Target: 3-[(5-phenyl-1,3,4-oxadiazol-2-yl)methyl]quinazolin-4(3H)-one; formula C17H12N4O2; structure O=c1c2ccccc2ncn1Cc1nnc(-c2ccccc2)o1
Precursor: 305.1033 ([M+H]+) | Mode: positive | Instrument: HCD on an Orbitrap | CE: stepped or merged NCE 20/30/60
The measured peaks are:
S (>30%): 305.1038 [C17H13N4O2+], 105.0332, 103.0540, 159.0553 [C9H7N2O+] | M (5-30%): 95.0488 | W (<5%): 56.0129, 158.0712, 147.0551 [C8H7N2O+], 77.0384 [C6H5+]
